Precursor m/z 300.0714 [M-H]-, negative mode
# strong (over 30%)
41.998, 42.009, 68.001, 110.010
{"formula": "C11H10F3N5O2", "fragments": "110.010 C2N5O-; 41.998 CNO-", "diagnostic_ions": "41.998 = cyanate", "groups": "amide; methoxy; benzene ring; trifluoromethyl", "smiles": "COC(C(=O)Nc1nn[nH]n1)c1ccccc1C(F)(F)F", "instrument": "Orbitrap ID-X", "collision_energy": "NCE 60%"}
